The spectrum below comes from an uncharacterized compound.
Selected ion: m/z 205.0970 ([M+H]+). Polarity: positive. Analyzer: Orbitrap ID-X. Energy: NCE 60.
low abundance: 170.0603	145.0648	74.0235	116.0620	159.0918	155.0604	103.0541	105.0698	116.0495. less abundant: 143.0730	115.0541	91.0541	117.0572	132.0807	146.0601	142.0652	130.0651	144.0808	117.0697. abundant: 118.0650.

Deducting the [M+H]+ adduct from the precursor gives 205.0970 - 1.0073 = 204.0897 Da.
Of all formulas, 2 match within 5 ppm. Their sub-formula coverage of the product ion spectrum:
C11H12N2O2 -0.8 ppm, 98%
C6H13ClN6 +3.4 ppm, 0%
m/z 118.0650 is explained by C11H12N2O2 as C8H8N+; no subformula of C6H13ClN6 matches it.
Most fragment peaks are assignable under C11H12N2O2, so it is kept (-0.8 ppm, RDBE 7).
Peak-by-peak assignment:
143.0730 C10H9N+, loss of CH4NO2
132.0807 C9H10N+, loss of C2H3NO2
118.0650 C8H8N+, loss of C3H5NO2
117.0572 C8H7N+, loss of C3H6NO2
115.0541 C9H7+, loss of C2H6N2O2
Which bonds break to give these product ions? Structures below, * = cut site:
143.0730 *C(*)Cc1c[nH]c2ccccc12
132.0807 *Cc1c[nH]c2ccccc12
118.0650 *c1c[nH]c2ccccc12
117.0572 *c1c[nH]c2ccccc12
The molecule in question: tryptophan (C11H12N2O2), SMILES NC(Cc1c[nH]c2ccccc12)C(=O)O.
What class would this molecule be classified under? Organoheterocyclic compounds > Indoles and derivatives > Indolyl carboxylic acids and derivatives
